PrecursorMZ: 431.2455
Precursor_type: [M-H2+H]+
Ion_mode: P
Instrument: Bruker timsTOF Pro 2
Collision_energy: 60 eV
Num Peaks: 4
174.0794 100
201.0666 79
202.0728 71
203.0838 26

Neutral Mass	432.2525
Candidate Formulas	C26H32N4O2 (+3.1 ppm), C20H40ClF3N2S (-3.3 ppm), C17H35F3N4O5 (-4.8 ppm), C24H31F3N4 (+8.8 ppm); 86 CHNOPSFCl formulas within 10 ppm
Formula	C26H32N4O2
Fragments	202.0728 C11H10N2O2+; 201.0666 C11H9N2O2+; 174.0794 C10H10N2O+
Smiles	CC1C(=O)Nc2cc(C(=O)N3CCC4(CCN(Cc5ccccc5)C4)CC3)ccc2N1C
Name	7-{2-benzyl-2,8-diazaspiro[4.5]decane-8-carbonyl}-3,4-dimethyl-1,2,3,4-tetrahydroquinoxalin-2-one
